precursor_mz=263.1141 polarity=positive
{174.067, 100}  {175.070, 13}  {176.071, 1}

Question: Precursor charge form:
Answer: [M+H]+
Question: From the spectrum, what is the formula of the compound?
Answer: C12H14N4O3
Question: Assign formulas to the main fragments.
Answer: 174.067 C9H8N3O+
Question: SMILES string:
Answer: COC(=O)CNC(=O)c1cnn2c(C)cc(C)nc12
Question: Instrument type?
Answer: Bruker timsTOF Pro 2
Question: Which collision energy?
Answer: 20 eV
Question: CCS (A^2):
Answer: 156.2
